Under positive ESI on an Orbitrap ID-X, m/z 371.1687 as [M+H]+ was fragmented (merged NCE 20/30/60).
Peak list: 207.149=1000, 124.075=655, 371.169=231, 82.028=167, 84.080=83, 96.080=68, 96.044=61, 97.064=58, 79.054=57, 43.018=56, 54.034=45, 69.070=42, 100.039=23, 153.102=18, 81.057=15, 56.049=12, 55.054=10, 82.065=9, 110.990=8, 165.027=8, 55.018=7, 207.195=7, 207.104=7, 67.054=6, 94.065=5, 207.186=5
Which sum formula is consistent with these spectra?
C17H21F3N4O2
Write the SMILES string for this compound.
C1(Oc2nccc(C(F)(F)F)n2)CCN(Cc2ncoc2C(C)C)CC1
